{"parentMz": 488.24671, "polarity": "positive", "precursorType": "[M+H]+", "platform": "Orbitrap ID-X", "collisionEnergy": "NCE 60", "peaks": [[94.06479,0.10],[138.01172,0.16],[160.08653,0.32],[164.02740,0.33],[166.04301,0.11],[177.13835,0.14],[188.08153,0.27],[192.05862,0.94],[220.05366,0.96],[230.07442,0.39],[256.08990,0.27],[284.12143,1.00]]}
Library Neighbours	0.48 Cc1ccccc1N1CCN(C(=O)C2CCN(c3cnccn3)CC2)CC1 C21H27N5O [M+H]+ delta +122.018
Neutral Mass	487.2406
Candidate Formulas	C21H43Cl2N3O3S (-1.6 ppm), C28H33N5OS (-2.4 ppm), C28H38FNOS2 (+3.2 ppm), C20H34FN7O4S (+3.6 ppm); 81 CHNOPSFCl formulas within 5 ppm
Formula	C28H33N5OS
Class	Organoheterocyclic compounds > Diazinanes > Piperazines
Groups	amide; aniline nitrogen; benzene ring; piperidine; piperazine
Smiles	Cc1ccc(Sc2nccnc2N2CCCC(C(=O)N3CCN(c4cccc(C)c4)CC3)C2)cc1
Name	2-{3-[4-(3-METHYLPHENYL)PIPERAZINE-1-CARBONYL]PIPERIDIN-1-YL}-3-[(4-METHYLPHENYL)SULFANYL]PYRAZINE
